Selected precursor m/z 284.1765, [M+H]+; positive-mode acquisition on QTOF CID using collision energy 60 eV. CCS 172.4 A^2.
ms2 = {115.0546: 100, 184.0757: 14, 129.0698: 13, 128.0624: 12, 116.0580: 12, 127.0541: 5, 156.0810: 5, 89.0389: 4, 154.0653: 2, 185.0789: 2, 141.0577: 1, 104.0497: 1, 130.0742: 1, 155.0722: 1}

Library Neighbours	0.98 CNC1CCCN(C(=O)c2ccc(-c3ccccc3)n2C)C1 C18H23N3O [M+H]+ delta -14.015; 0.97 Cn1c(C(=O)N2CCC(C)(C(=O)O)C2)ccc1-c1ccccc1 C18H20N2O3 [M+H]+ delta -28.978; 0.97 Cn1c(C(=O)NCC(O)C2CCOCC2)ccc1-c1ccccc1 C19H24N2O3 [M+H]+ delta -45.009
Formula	C17H21N3O
Fragments	184.0757 C12H10NO+, 156.0810 C11H10N+, 127.0541 C10H7+
Smiles	Cn1c(C(=O)N2CCCC(N)C2)ccc1-c1ccccc1
